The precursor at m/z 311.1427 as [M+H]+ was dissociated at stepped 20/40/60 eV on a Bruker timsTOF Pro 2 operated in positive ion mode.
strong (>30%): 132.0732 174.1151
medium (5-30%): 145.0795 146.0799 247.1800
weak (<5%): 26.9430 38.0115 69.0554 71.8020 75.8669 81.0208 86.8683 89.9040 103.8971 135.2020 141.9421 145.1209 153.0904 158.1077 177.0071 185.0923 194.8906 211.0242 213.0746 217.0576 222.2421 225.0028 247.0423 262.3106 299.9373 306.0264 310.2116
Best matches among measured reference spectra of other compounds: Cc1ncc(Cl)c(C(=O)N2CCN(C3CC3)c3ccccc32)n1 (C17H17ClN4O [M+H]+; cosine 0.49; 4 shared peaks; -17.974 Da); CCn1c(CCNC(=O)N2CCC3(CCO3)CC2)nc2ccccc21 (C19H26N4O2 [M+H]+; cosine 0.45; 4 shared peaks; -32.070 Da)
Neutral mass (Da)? 310.1351
Candidate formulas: C15H22N2O3S (+1.0 ppm), C8H19FN8O2S (+6.0 ppm), C7H18F4N6O3 (-7.2 ppm); 38 CHNOPSFCl formulas within 10 ppm
Formula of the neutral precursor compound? C15H22N2O3S
Which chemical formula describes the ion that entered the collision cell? C15H23N2O3S+
Which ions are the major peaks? 174.1151 C11H14N2+, 132.0732 C5H12N2S+, 69.0554 C4H7N+
Any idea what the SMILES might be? S(=O)(=O)(CC(C)OC)N1CCN(C2CC2)c2ccccc21
